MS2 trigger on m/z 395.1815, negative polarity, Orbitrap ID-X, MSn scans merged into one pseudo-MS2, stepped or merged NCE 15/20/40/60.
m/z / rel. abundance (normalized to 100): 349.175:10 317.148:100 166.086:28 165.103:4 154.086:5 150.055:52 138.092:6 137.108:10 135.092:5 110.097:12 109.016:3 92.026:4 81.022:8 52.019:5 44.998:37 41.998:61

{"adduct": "[M+HCOO]-", "precursor_ion": "C19H27N2O7-", "formula": "C18H26N2O5", "groups": "ester; amide; methoxy; benzene ring", "smiles": "COC(=O)C(CC(C)C)NC(=O)CCNC(=O)c1cccc(OC)c1"}
